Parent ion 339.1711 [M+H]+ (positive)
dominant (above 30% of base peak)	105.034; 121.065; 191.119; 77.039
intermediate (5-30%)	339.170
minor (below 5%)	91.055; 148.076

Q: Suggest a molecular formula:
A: C20H22N2O3
Q: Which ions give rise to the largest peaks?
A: 191.119 C11H15N2O+, 121.065 C8H9O+, 105.034 C7H5O+, 91.055 C7H7+, 77.039 C6H5+
Q: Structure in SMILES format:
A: O=C(c1ccccc1)N1CCN(C(=O)Cc2ccc(OC)cc2)CC1
Q: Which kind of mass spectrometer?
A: Bruker timsTOF Pro 2
Q: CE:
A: stepped 20/40/60 eV
Q: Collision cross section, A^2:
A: 185.1
